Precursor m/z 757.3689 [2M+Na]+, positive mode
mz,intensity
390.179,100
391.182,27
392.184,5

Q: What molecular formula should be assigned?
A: C21H25N3O3
Q: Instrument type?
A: Bruker timsTOF Pro 2
Q: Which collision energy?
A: stepped 20/40/60 eV
Q: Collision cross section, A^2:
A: 264.2
